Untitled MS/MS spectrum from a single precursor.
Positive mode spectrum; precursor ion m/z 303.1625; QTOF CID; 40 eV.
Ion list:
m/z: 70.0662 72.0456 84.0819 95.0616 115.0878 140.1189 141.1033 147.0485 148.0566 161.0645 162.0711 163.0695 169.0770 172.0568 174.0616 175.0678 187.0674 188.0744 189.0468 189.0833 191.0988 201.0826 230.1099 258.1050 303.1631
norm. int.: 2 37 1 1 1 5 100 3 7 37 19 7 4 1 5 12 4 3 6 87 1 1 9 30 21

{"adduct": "[M+H]+", "neutral_mass": "302.1543", "precursor_ion": "C16H20FN4O+", "neutral_losses": "C2H7N (dimethylamine or ethylamine) to 258.1050", "formula": "C16H19FN4O", "groups": "urea, benzene ring, pyridine, piperazine, aryl fluoride", "smiles": "CN(C)C(=O)N1CCN(c2ccnc3cc(F)ccc23)CC1"}
